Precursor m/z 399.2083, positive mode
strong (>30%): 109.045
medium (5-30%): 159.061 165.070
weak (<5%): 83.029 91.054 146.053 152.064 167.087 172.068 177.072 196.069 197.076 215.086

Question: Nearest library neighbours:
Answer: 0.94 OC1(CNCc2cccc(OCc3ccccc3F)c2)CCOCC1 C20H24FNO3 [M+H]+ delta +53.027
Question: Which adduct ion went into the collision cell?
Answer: [M+H]+
Question: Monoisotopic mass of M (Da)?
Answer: 398.2006
Question: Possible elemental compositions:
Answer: C23H27FN2O3 (+1.1 ppm), C11H27F5N8S (+2.7 ppm), C17H29F3N2O5 (-4.6 ppm); 82 CHNOPSFCl formulas within 10 ppm
Question: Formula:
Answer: C23H27FN2O3
Question: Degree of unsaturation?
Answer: 11
Question: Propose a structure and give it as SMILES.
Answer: O=C1CCC(NCc2cccc(OCc3ccccc3F)c2)C(C2CCCO2)N1
Question: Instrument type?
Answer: Bruker timsTOF Pro 2
Question: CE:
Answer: 60 eV
Question: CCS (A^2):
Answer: 194.8
